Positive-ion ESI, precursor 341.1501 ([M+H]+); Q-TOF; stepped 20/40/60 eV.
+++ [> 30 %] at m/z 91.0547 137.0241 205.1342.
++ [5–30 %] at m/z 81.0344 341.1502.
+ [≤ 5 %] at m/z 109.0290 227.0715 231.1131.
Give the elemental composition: C19H20N2O4. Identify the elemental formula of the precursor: C19H21N2O4+. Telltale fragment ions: 91.0547 = benzyl/tropylium. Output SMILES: O=C(NCC1CC(=O)N(Cc2ccccc2)C1)c1ccc(O)cc1O.
